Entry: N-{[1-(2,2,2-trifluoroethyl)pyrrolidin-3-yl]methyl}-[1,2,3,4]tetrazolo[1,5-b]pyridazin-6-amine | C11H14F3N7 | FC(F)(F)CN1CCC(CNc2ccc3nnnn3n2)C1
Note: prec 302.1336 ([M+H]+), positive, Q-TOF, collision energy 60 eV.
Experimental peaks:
77.039 8
80.050 27
82.066 13
83.011 42
92.031 23
92.050 9
93.058 6
94.041 8
94.066 18
96.082 10
98.097 100
110.022 40
112.037 17
119.061 7
120.055 5
121.051 4
131.060 6
138.053 6
164.069 7
166.084 6
Collision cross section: 160.1
